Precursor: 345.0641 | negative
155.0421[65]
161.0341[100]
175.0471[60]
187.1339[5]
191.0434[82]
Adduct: [M-H]-
Candidate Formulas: C19H6N8 (-0.5 ppm), C13H13F3N4O2S (+0.7 ppm), C9H17Cl2FN6O3 (-2.7 ppm), C20H17Cl2F (+6.5 ppm); 114 CHNOPSFCl formulas within 10 ppm
Formula: C13H13F3N4O2S
Fragments: 191.0434 C7H6F3N2O-, 161.0341 C6H4F3N2-, 155.0421 C7H5F2N2-
Groups: amide, pyrazole, thiazole, trifluoromethyl
Smiles: O=C(Cn1nc(C(F)(F)F)c2c1CCOC2)NCc1nccs1
Name: N-[(1,3-thiazol-2-yl)methyl]-2-[3-(trifluoromethyl)-1H,4H,6H,7H-pyrano[4,3-c]pyrazol-1-yl]acetamide
Instrument: Bruker timsTOF Pro 2
Collision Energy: 40 eV
Ccs: 185.3
